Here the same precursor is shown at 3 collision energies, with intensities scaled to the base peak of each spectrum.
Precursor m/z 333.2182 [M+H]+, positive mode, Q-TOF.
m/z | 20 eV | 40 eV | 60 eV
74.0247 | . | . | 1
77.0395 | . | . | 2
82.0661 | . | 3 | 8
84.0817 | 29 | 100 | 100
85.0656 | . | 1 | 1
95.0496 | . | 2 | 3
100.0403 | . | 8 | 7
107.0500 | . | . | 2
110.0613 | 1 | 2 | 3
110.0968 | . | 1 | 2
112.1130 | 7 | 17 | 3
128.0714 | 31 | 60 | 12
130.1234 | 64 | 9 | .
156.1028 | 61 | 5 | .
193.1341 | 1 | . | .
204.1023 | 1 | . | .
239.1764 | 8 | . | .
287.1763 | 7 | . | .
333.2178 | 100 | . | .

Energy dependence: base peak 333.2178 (C19H29N2O3+) at low CE -> 84.0817 (C5H10N+) at high CE.
Write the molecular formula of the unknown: C19H28N2O3
Inferred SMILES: CCOC1CCN(C(=O)NC2CCCC2Oc2ccccc2)CC1
